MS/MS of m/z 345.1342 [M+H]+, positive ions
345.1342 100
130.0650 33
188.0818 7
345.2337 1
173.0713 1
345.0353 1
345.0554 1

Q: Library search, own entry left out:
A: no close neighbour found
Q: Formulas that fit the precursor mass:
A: C20H24OS2 (+0.2 ppm), C20H16N4O2 (-1.2 ppm), C17H25FO2S2 (-3.1 ppm), C11H25ClN4O4S (-4.6 ppm); 39 CHNOPSFCl formulas within 5 ppm
Q: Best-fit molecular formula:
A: C20H16N4O2
Q: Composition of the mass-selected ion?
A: C20H17N4O2+
Q: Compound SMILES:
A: [nH]1cc(Cc2nc(-c3ccc4oc(CC)nc4c3)no2)c2ccccc12
Q: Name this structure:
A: 2-ETHYL-5-{5-[(1H-INDOL-3-YL)METHYL]-1,2,4-OXADIAZOL-3-YL}-1,3-BENZOXAZOLE
Q: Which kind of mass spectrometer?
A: Orbitrap ID-X
Q: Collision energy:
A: 20% (normalized)
